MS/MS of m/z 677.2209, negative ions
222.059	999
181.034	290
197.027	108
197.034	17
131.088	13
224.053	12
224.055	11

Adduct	[2M-H]-
Formula	C16H21NO5S
Precursor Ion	C32H41N2O10S2-
Smiles	CC1(C)CN(S(=O)(=O)c2ccc(C3CC3)cc2)C(C(=O)O)CO1
Instrument	Bruker timsTOF Pro 2
Collision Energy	60 eV
Ccs	245.4
